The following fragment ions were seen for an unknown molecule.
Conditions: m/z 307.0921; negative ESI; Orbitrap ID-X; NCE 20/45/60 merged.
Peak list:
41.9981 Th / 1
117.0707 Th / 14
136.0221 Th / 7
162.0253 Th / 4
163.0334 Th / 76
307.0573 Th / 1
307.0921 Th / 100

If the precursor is [M-H]-, then M = 307.0921 + 1.0073 = 308.0994 Da.
Taking C18H16N2OS from the 28 candidates at 5 ppm (+3.4 ppm error, RDBE 12).
Identify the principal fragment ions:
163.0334 C8H7N2S-, loss of C10H8O
162.0253 C8H6N2S-, loss of C10H9O
136.0221 C7H6NS-, loss of C11H9NO
117.0707 C9H9-, loss of C9H6N2OS
Portions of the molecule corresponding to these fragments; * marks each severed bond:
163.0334 *Nc1nc2ccc(C)cc2s1
162.0253 *Nc1nc2ccc(C)cc2s1
136.0221 *c1ccc2nc(*)sc2c1
117.0707 *C1CC1c1ccccc1
All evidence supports C18H16N2OS with the connectivity Cc1ccc2nc(NC(=O)C3CC3c3ccccc3)sc2c1.
